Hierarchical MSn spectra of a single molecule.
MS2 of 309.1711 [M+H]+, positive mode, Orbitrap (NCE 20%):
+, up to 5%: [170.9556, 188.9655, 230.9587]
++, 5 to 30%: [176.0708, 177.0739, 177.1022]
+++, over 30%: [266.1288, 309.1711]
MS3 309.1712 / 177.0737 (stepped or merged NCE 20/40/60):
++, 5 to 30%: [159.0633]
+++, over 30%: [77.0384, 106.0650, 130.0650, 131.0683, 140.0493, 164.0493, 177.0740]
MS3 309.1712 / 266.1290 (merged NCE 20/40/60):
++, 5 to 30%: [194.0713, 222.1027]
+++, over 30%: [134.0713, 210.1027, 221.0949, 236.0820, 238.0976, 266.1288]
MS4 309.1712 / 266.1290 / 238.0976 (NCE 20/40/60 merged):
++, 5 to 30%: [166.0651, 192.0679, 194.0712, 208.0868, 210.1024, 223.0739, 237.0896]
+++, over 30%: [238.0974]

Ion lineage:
C18H21N4O+, minus C2H5N gives C16H16N3O+, minus C2H4 gives C14H12N3O+
Formula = C18H20N4O
Smiles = CCOc1ccccc1-c1c(C#N)c(N)nc2c1CN(C)CC2
Name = 2-amino-4-(2-ethoxyphenyl)-6-methyl-5,6,7,8-tetrahydro-1,6-naphthyridine-3-carbonitrile
